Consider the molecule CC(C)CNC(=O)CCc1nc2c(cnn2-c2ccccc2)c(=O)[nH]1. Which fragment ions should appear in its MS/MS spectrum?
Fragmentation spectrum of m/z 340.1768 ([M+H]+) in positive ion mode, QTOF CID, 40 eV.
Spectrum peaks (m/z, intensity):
119.0609;2 | 158.0724;6 | 169.0401;4 |
186.0669;15 | 196.0874;6 | 198.0669;5 |
209.0580;3 | 221.0829;3 = C13H9N4+ | 239.0934;100 = C13H11N4O+ |
249.0775;9 = C14H9N4O+ | 266.1033;2 = C14H12N5O+ | 267.0882;55 = C14H11N4O2+
CCS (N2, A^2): 181.6
